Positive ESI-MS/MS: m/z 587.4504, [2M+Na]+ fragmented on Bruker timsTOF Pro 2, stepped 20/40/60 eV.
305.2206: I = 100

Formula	C16H30N2O2
